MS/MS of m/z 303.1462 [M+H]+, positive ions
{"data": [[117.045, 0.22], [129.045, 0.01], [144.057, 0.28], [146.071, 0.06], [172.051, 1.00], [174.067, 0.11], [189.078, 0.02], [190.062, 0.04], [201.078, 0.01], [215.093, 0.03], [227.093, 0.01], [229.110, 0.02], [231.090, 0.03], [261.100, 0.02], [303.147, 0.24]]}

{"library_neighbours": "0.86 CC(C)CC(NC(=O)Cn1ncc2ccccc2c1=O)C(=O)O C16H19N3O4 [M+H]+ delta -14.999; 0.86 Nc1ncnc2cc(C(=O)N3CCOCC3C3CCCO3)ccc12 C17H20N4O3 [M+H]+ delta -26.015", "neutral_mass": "302.1379", "formula": "C15H18N4O3", "groups": "amide; alcohol; benzene ring; morpholine; pyrimidine", "smiles": "CC1COC(CO)CN1C(=O)c1ccc2c(N)ncnc2c1", "instrument": "Bruker timsTOF Pro 2", "collision_energy": "40 eV", "ccs": "172.7"}
